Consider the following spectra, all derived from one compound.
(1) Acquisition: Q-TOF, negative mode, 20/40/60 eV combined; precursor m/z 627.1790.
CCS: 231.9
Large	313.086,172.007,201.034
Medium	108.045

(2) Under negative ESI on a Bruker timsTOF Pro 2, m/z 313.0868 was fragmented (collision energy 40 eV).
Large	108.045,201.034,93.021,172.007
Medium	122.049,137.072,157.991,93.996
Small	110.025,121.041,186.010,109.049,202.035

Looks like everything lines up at 314.0931 from 627.1790 as [2M-H]-, 314.0941 from 313.0868 as [M-H]- neutral.
- MolecularFormula: C13H18N2O5S
- Give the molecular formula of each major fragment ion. from the [M-H]- precursor, 201.034 C7H9N2O3S-; 172.007 C6H6NO3S-; 157.991 C5H4NO3S-; 108.045 C6H6NO-; 93.996 CH4NO2S-
- Structure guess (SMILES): OC(=O)C1(N(C)S(=O)(=O)c2cncc(OC)c2)CCCC1
